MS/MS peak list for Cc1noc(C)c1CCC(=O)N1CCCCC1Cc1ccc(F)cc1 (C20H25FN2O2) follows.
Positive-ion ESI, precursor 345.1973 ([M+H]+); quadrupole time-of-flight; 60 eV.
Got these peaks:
68.050 : 3 = C4H6N+, 77.039 : 2, 82.066 : 5 = C5H8N+, 83.029 : 6, 84.081 : 4 = C5H10N+, 92.049 : 2 = C6H6N+, 109.045 : 100 = C7H6F+, 110.060 : 25 = C6H8NO+, 115.055 : 14, 133.045 : 9 = C9H6F+, 135.061 : 25 = C9H8F+, 149.077 : 2 = C10H10F+, 152.072 : 2 = C8H10NO2+
CCS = 172.2
